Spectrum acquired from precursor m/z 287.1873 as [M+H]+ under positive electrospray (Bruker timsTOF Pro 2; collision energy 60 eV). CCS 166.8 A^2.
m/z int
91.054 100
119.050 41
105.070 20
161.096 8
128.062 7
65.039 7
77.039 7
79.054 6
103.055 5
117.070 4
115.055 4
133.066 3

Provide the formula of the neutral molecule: C16H22N4O. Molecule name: [(2,2-dimethyl-2,3-dihydro-1-benzofuran-7-yl)methyl](methyl)[(1-methyl-1H-1,2,4-triazol-5-yl)methyl]amine. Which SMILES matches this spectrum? O1c2c(CN(C)Cc3ncnn3C)cccc2CC1(C)C.
